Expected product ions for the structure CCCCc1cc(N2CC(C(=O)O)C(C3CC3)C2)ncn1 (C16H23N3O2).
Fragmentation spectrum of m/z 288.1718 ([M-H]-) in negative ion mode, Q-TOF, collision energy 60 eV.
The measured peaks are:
150.1040|70, 123.0922|15, 107.0487|100, 106.0401|12
